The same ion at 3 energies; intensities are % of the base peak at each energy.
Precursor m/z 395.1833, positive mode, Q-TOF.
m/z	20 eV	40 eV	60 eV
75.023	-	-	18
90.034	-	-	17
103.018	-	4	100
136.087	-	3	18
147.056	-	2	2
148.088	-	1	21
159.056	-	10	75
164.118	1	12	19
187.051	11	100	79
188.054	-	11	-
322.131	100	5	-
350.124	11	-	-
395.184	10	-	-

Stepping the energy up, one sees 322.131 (C17H16N5O2+) lose its lead to 103.018 (C7H3O+).
1. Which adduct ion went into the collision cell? [M+H]+
2. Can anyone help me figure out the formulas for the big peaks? 350.124 C18H16N5O3+; 322.131 C17H16N5O2+; 187.051 C10H7N2O2+; 164.118 C9H14N3+; 159.056 C9H7N2O+; 148.088 C8H10N3+; 136.087 C7H10N3+; 103.018 C7H3O+
3. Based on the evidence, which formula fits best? C20H22N6O3
4. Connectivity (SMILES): Cc1noc(-c2ccc(C(=O)N3CCc4c(cnn4C)C3C(=O)N(C)C)cc2)n1
